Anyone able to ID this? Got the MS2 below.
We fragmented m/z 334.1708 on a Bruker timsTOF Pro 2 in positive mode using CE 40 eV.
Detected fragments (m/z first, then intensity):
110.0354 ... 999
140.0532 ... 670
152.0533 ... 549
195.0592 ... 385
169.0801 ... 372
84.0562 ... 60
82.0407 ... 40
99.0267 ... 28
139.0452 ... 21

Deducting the [M+H]+ adduct from the precursor gives 334.1708 - 1.0073 = 333.1635 Da.
The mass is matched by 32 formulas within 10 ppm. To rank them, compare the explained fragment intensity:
C13H24FN5O2S +0.1 ppm, 100%
C14H28N3O2PS -1.4 ppm, 100%
C16H23N5OS +3.6 ppm, 100%
C15H28ClN3OS -1.9 ppm, 88%
C13H27N5OS2 -6.5 ppm, 88%
Tied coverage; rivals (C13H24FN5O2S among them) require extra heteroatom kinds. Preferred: C16H23N5OS, +3.6 ppm, RDBE 8.
Proposed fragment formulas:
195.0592 C9H11N2OS+, loss of C7H13N3
169.0801 C8H13N2S+, loss of C8H11N3O
152.0533 C8H10NS+, loss of C8H14N4O
140.0532 C7H10NS+, loss of C9H14N4O
110.0354 C4H4N3O+, loss of C12H20N2S
84.0562 C3H6N3+, loss of C13H18N2OS
82.0407 C3H4N3+, loss of C13H20N2OS
Cleaved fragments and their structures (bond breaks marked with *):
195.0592 *C(=O)NCCc1nc2c(s1)CCC2
169.0801 *NCCc1nc2c(s1)CCC2
152.0533 *CCc1nc2c(s1)CCC2
140.0532 *Cc1nc2c(s1)CCC2
Correct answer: CC(C)(C)n1nccc1NC(=O)NCCc1nc2c(s1)CCC2 with formula C16H23N5OS
